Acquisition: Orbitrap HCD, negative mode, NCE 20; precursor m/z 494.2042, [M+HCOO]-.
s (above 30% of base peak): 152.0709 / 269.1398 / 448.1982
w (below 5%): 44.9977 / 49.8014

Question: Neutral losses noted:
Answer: CH2O2 (formic acid from the adduct) to 448.1982
Question: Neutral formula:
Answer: C24H27N5O4
Question: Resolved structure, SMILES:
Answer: COc1ccc(-c2ccc(N3CCN(C(=O)Nc4cc(OC)cc(OC)c4)CC3)nn2)cc1
